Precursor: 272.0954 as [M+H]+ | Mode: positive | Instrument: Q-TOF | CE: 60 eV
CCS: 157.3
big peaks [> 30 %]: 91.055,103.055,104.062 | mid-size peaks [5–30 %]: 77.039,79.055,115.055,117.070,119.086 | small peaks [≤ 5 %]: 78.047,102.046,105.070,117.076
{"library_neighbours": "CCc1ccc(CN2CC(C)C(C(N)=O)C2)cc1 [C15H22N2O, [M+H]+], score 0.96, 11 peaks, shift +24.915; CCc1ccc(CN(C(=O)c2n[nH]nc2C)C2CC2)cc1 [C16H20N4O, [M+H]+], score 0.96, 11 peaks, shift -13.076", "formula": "C12H17NO4S", "diagnostic_ions": "77.039 = phenyl", "rdbe": "5", "smiles": "Cc1cc(C)c(S(=O)(=O)NCCC(=O)O)c(C)c1", "name": "3-(2,4,6-trimethylbenzenesulfonamido)propanoic acid"}
